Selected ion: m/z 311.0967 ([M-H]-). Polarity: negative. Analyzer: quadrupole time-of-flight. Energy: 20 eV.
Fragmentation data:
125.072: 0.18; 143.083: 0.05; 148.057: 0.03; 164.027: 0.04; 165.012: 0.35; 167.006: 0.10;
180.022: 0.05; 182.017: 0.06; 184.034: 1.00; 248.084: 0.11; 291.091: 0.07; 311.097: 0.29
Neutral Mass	312.1041
Precursor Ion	C15H17ClFN2O2-
Formula	C15H18ClFN2O2
Groups	urea, benzene ring, aryl fluoride, aryl chloride
Smiles	O=C(NC1CCOCC1)NC1CC1c1ccc(Cl)c(F)c1
